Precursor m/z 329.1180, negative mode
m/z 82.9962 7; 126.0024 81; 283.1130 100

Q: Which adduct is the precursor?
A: [M+HCOO]-
Q: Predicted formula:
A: C13H20N2O3S
Q: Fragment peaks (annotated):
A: 283.1130 C13H19N2O3S-; 126.0024 C5H4NOS-; 82.9962 C4H3S-
Q: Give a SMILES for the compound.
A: COC(CNC(=O)c1cc(C(N)=O)cs1)C(C)(C)C
Q: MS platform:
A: Bruker timsTOF Pro 2
Q: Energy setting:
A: stepped 20/40/60 eV
Q: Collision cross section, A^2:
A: 177.0
